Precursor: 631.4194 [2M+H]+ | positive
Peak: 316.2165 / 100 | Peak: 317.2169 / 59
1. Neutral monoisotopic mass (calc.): 315.2059
2. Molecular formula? C17H25N5O
3. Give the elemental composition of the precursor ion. C34H51N10O2+
4. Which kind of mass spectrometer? Bruker timsTOF Pro 2
5. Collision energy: 20 eV
6. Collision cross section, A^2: 247.3
